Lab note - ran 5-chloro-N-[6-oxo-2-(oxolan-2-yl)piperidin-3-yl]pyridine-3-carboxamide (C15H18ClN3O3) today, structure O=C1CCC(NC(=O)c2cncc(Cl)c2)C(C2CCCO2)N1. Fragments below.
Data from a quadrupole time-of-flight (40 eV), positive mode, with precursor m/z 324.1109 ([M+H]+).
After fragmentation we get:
STRONG (30-100%): m/z 139.990 [C6H3ClNO+] / 111.995 [C5H3ClN+] / 123.081 [C8H11O+]
MEDIUM (5-30%): m/z 95.086 [C7H11+] / 150.092 [C9H12NO+] / 126.092 [C7H12NO+] / 108.081 [C7H10N+] / 84.044 [C4H6NO+] / 157.017 [C6H6ClN2O+] / 151.075 [C9H11O2+]
CCS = 181.2
